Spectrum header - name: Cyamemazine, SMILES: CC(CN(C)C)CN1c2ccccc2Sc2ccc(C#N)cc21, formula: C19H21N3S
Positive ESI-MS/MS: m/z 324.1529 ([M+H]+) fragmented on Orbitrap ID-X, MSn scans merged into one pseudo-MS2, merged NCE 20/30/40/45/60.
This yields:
mz,intensity
58.0651,100
100.1120,55
205.0763,12
237.0487,10
324.1534,33
